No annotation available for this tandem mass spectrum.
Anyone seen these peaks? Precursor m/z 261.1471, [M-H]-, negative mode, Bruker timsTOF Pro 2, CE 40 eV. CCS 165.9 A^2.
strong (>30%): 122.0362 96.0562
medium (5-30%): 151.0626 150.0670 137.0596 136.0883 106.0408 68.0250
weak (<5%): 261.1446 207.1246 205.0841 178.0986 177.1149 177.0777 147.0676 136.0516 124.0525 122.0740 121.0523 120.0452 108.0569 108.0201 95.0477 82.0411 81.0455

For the [M-H]- case the neutral comes to 261.1471 + 1.0073 = 262.1544 Da.
12 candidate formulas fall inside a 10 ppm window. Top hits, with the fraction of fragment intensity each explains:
C12H18N6O +0.6 ppm, 98%
C9H19FN6O2 -3.7 ppm, 37%
C10H23N4O2P -5.7 ppm, 37%
C11H23ClN4O -6.3 ppm, 34%
Given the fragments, C12H18N6O is the most plausible formula (+0.6 ppm; RDBE 7).
Formulas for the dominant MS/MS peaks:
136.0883 C7H10N3-, loss of C5H7N3O
122.0362 C5H4N3O-, loss of C7H13N3
106.0408 C5H4N3-, loss of C7H13N3O
96.0562 C4H6N3-, loss of C8H11N3O
68.0250 C2H2N3-, loss of C10H15N3O
Assign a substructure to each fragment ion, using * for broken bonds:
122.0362 *C(=O)Nc1cc(C)nn1*
96.0562 *Nc1cc(C)nn1*
68.0250 *n1ccnn1
Final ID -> Cc1cc(NC(=O)Cn2ccnn2)n(C(C)(C)C)n1 | C12H18N6O
